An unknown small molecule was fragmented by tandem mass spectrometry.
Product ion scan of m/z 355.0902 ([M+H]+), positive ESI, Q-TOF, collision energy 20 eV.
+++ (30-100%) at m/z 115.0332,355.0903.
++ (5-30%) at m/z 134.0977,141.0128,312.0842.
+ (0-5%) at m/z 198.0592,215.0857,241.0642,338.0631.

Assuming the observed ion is [M+H]+, M is 355.0902 - 1.0073 = 354.0829 Da.
127 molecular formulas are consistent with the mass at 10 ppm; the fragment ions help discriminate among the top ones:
C11H19FN4O4S2 -0.7 ppm, 100%
C9H13F3N8O2S -1.4 ppm, 100%
C12H12F2N8OS +1.8 ppm, 100%
C12H23N2O4PS2 -2.2 ppm, 100%
C14H18N4O3S2 +2.5 ppm, 100%
Tied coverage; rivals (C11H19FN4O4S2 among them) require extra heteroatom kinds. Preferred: C14H18N4O3S2, +2.5 ppm, RDBE 8.
Taking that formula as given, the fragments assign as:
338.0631 C14H16N3O3S2+, loss of ammonia (H3N)
215.0857 C9H15N2O2S+, loss of C5H4N2OS
198.0592 C9H12NO2S+, loss of C5H7N3OS
141.0128 C5H5N2OS+, loss of C9H14N2O2S
115.0332 C4H7N2S+, loss of C10H12N2O3S
Rough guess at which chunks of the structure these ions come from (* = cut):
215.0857 *NCc1ccc(S(=O)(=O)N(C)C)cc1
198.0592 *Cc1ccc(S(=O)(=O)N(C)C)cc1
141.0128 *C(=O)Nc1ncc(C)s1
115.0332 *Nc1ncc(C)s1
We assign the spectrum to 1-{[4-(dimethylsulfamoyl)phenyl]methyl}-3-(5-methyl-1,3-thiazol-2-yl)urea, formula C14H18N4O3S2, SMILES Cc1cnc(NC(=O)NCc2ccc(S(=O)(=O)N(C)C)cc2)s1.
